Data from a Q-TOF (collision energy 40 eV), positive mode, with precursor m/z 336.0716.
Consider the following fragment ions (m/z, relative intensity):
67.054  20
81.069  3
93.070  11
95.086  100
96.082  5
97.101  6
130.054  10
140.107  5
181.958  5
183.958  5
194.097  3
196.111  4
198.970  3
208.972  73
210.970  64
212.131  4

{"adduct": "[M+H]+", "formula": "C15H18BrN3O", "precursor_ion": "C15H19BrN3O+", "fragments": "208.972 C8H6BrN2+; 95.086 C7H11+; 67.054 C5H7+", "smiles": "Brc1ccc(NCC2CCC(C(N)=O)CC2)c(C#N)c1", "name": "4-{[(4-bromo-2-cyanophenyl)amino]methyl}cyclohexane-1-carboxamide"}
